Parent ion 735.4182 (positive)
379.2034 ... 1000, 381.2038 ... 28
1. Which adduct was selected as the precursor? [2M+Na]+
2. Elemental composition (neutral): C18H32N2O3S
3. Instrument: Bruker timsTOF Pro 2
4. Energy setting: 60 eV
5. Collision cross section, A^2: 277.9
